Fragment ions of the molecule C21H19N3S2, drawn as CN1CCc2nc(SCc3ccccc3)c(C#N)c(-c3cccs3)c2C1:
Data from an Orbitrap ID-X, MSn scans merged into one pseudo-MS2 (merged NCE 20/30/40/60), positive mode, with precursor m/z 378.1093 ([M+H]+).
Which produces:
# TALL (>30%)
91.054 [C7H7+]; 65.038; 378.109 [C21H20N3S2+]; 335.067 [C19H15N2S2+]
# MEDIUM (5-30%)
44.049 [C2H6N+]
# SHORT (<5%)
63.023; 51.023 [C4H3+]; 244.012 [C12H8N2S2+]
